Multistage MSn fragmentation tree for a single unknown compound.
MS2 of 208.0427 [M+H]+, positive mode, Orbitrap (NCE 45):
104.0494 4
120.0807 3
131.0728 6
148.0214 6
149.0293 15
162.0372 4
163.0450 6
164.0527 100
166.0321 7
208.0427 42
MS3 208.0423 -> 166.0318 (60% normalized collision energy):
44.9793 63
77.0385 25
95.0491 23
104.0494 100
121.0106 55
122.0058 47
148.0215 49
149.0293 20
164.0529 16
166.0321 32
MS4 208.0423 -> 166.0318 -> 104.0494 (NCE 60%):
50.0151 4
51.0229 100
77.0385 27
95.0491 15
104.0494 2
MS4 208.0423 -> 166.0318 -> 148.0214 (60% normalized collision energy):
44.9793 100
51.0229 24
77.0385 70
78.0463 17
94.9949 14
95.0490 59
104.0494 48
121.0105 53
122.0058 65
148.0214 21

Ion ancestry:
C10H10NO2S+ -(C2H2O)-> C8H8NOS+ -(CH2OS)-> C7H6N+
C10H10NO2S+ -(C2H2O)-> C8H8NOS+ -(H2O)-> C8H6NS+
{"formula": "C10H9NO2S", "smiles": "c12cc(C(=O)O)sc1nc(C)cc2C"}
